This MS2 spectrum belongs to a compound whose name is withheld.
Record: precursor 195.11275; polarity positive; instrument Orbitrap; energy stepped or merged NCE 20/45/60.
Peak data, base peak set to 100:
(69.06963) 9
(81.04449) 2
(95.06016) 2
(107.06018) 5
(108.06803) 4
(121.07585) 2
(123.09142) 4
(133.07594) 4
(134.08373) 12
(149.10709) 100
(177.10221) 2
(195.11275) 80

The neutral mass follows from [M+H]+ as 195.11275 - 1.0073 = 194.1055 Da.
There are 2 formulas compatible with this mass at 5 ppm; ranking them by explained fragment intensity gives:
C10H14N2O2 -0.3 ppm, 100%
C5H15ClN6 +4.1 ppm, 6%
The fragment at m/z 149.10709 argues against C5H15ClN6, since only C10H14N2O2 gives a fit, namely C9H13N2+.
Result: C10H14N2O2 explains the most MS/MS signal at -0.3 ppm, RDBE 5.
Which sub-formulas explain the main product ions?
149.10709 C9H13N2+, loss of formic acid (or H2O + CO) (CH2O2)
134.08373 C8H10N2+, loss of C2H5O2
133.07594 C8H9N2+, loss of C2H6O2
123.09142 C7H11N2+, loss of C3H4O2
108.06803 C6H8N2+, loss of C4H7O2
107.06018 C6H7N2+, loss of C4H8O2
69.06963 C5H9+, loss of C5H6N2O2
Correct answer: CC1CCCn2c(CC(=O)O)cnc21 with formula C10H14N2O2
